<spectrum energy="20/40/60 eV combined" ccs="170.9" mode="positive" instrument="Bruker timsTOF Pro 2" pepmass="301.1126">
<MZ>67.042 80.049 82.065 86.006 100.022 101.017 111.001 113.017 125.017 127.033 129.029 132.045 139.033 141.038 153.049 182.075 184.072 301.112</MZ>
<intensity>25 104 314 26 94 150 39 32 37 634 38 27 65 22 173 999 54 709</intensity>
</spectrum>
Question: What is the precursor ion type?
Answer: [M+H]+
Question: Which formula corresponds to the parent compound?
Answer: C15H16N4OS
Question: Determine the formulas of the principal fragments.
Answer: 182.075 C8H12N3S+, 153.049 C7H9N2S+, 127.033 C5H7N2S+, 101.017 C3H5N2S+, 82.065 C5H8N+
Question: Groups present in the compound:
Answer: tertiary amine, benzene ring, piperazine, thiazole
Question: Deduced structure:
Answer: c1ccc2oc(CN3CCN(c4nccs4)CC3)nc2c1
Question: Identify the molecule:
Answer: 2-{[4-(1,3-thiazol-2-yl)piperazin-1-yl]methyl}-1,3-benzoxazole
